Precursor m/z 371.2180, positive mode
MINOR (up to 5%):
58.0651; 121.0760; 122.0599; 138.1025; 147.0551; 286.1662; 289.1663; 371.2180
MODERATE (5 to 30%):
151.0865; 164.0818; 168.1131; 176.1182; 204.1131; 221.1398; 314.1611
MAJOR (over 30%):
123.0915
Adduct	[M+H]+
Candidate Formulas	C17H36FO3PS (+0.1 ppm), C11H30N8O4S (-0.9 ppm), C19H26N6O2 (-2.7 ppm); 27 CHNOPSFCl formulas within 5 ppm
Formula	C19H26N6O2
Fragments	221.1398 C11H17N4O+; 204.1131 C11H14N3O+; 176.1182 C10H14N3+; 151.0865 C8H11N2O+; 123.0915 C7H11N2+
Smiles	Cn1nccc1C1C(NC(=O)Cc2c(C)nn(C)c2C)CC(=O)N1C1CC1
Instrument	Orbitrap ID-X
Collision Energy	NCE 30
